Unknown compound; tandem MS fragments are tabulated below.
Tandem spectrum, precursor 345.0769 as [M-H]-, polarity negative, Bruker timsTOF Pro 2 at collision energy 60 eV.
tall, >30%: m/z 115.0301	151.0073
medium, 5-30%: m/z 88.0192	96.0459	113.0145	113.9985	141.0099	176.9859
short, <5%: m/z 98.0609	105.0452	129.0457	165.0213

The [M-H]- assignment implies a neutral mass of 345.0769 + 1.0073 = 346.0842 Da.
Formula: C16H15ClN4O3, +2.6 ppm, RDBE 11 (one of 110 candidates at 10 ppm).
Interpretation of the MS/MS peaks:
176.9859 C8H2ClN2O-, loss of C8H12N2O2
151.0073 C7H4ClN2-, loss of C9H10N2O3
141.0099 C8HN2O-, loss of C8H13ClN2O2
115.0301 C7H3N2-, loss of C9H11ClN2O3
113.0145 C7HN2-, loss of C9H13ClN2O3
96.0459 C5H6NO-, loss of C11H8ClN3O2
88.0192 C6H2N-, loss of C10H12ClN3O3
Pieces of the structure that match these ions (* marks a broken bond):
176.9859 *C(=O)Nc1ccc(C#N)c(Cl)c1
151.0073 *Nc1ccc(C#N)c(Cl)c1
141.0099 *C(=O)Nc1ccc(C#N)c(*)c1
115.0301 *Nc1ccc(C#N)c(*)c1
This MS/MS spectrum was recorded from Cc1noc(C)c1CN(C)C(=O)C(=O)Nc1ccc(C#N)c(Cl)c1, which has the formula C16H15ClN4O3.
